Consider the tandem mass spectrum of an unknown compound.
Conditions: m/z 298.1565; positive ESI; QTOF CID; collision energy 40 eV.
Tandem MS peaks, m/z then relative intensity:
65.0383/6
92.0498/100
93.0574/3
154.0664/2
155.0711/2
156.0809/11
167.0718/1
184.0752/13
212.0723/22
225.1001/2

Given [M+H]+, one obtains M = 298.1565 - 1.0073 = 297.1492 Da.
Q: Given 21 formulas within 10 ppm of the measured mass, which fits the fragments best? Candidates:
C10H19N9S +2.7 ppm, 82%
C17H19N3O2 +5.0 ppm, 99%
C12H17F2N7 -7.2 ppm, 82%
The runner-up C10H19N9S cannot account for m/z 156.0809, which C17H19N3O2 explains as C11H10N+.
Note: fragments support C17H19N3O2 best. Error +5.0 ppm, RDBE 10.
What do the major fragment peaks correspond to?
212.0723 C13H10NO2+, loss of C4H10N2
184.0752 C12H10NO+, loss of C5H10N2O
156.0809 C11H10N+, loss of C6H10N2O2
92.0498 C6H6N+, loss of C11H14N2O2
65.0383 C5H5+, loss of C12H15N3O2
Solution: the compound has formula C17H19N3O2 and SMILES NC1CCN(C(=O)c2ccc(OCc3ccccn3)cc2)C1.
